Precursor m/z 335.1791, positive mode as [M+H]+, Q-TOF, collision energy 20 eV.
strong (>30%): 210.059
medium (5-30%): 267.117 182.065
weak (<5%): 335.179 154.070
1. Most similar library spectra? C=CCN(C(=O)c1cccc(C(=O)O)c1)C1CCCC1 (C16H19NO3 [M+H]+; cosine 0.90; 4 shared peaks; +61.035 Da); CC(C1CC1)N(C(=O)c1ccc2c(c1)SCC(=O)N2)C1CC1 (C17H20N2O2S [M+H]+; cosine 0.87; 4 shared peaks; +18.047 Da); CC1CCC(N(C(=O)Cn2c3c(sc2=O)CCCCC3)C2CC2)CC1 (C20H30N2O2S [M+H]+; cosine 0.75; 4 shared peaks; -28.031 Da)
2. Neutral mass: 334.1715
3. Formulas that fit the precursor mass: C18H26N2O2S (+1.0 ppm), C15H24F6O (-3.9 ppm), C15H27ClF4O (+9.5 ppm); 39 CHNOPSFCl formulas within 10 ppm
4. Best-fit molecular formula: C18H26N2O2S
5. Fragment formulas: 267.117 C13H19N2O2S+; 210.059 C10H12NO2S+; 182.065 C9H12NOS+
6. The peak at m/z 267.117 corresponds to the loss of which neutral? C5H8
7. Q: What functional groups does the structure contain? amide, thiazole
8. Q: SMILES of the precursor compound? C(=O)(Cn1c2c(sc1=O)CCCCC2)N(C1CC1)C(C)C1CC1
9. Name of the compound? N-cyclopropyl-N-(1-cyclopropylethyl)-2-{2-oxo-2H,3H,4H,5H,6H,7H,8H-cyclohepta[d][1,3]thiazol-3-yl}acetamide
